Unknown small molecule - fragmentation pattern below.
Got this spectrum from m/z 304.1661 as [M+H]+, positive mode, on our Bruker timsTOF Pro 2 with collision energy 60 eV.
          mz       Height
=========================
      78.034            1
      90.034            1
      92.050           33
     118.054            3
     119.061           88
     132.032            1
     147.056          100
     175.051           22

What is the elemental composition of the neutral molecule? C16H21N3O3
Annotation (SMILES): [nH]1c(=O)n(C)c2ccc(C(=O)N(CC)CC3CCCO3)cc12
